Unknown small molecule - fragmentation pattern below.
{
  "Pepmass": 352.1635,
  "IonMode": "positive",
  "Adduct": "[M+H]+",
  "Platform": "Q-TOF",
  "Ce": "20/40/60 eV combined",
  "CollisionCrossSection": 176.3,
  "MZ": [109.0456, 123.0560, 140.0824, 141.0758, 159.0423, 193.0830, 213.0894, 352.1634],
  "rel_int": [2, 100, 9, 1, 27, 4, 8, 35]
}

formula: C18H20F3N3O
smiles: Cc1[nH]nc(C(=O)NC2CCCC2c2ccc(C(F)(F)F)cc2)c1C
name: 4,5-dimethyl-N-{2-[4-(trifluoromethyl)phenyl]cyclopentyl}-1H-pyrazole-3-carboxamide
